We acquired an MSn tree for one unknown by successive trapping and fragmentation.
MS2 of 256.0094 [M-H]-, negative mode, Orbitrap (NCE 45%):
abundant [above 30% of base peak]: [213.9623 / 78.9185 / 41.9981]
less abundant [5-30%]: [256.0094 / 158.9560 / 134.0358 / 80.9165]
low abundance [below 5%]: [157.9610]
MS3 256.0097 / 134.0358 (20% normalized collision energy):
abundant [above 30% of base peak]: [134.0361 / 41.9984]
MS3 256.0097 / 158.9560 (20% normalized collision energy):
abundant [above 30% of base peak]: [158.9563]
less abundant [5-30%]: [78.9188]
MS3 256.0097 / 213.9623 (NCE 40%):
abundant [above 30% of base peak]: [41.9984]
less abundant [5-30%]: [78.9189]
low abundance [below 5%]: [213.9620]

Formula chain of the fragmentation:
C9H11BrN3O-, minus C3H7Br gives C6H4N3O-
C9H11BrN3O-, minus C5H7NO gives C4H4BrN2-
C9H11BrN3O-, minus C3H6 gives C6H5BrN3O-
Elemental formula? C9H12BrN3O
Can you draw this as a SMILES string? Cc1[nH]nc(C(=O)N2CC(C)C2)c1Br
